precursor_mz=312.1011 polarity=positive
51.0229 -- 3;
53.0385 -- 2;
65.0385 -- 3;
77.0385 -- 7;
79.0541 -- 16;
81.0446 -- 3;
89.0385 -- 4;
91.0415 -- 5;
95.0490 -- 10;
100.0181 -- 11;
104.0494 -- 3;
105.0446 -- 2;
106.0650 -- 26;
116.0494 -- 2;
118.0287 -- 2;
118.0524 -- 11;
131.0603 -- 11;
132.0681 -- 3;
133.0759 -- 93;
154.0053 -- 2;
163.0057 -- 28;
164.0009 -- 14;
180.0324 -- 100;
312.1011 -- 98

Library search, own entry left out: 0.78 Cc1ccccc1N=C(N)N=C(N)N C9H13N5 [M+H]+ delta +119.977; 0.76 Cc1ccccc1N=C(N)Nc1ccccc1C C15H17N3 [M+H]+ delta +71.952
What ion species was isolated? [M+H]+
Best-fit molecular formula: C16H14ClN5
Which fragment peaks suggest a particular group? 77.0385 = phenyl
Elucidated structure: n1cnc(N2C3CCC2c2cn[nH]c2C3)c2cc(Cl)ccc12
MS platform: Orbitrap ID-X, MSn scans merged into one pseudo-MS2
Energy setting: NCE 20/40/45/60 merged
